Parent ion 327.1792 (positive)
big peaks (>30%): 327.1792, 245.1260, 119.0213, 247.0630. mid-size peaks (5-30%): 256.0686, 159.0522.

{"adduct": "[M+Na]+", "formula": "C16H24N4O2", "fragments": "245.1260 C12H18N2NaO2+; 159.0522 C7H8N2NaO+; 119.0213 C4H4N2NaO+", "smiles": "COCC1(c2noc(CCn3cc(C)cn3)n2)CCCCC1", "instrument": "Orbitrap ID-X", "collision_energy": "NCE 30"}
